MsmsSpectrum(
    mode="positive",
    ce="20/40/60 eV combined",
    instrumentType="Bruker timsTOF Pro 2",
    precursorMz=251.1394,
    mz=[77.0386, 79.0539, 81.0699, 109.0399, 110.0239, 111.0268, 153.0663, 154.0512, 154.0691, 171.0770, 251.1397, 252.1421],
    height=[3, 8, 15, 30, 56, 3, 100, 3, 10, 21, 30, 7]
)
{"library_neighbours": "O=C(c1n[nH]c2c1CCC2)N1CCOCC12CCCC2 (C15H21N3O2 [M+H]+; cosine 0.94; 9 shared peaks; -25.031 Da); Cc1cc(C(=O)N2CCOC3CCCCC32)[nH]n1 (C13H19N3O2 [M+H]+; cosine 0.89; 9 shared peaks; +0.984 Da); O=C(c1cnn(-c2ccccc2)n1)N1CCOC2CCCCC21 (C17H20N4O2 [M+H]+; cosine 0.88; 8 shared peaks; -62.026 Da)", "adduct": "[M+H]+", "formula": "C13H18N2O3", "precursor_ion": "C13H19N2O3+", "fragments": "171.0770 C7H11N2O3+, 153.0663 C7H9N2O2+, 110.0239 C5H4NO2+, 109.0399 C5H5N2O+, 81.0699 C6H9+, 79.0539 C6H7+, 77.0386 C6H5+", "groups": "amide, morpholine", "smiles": "Cc1cc(C(=O)N2CCOC3CCCCC32)no1", "name": "4-(5-methyl-1,2-oxazole-3-carbonyl)-octahydro-2H-1,4-benzoxazine"}
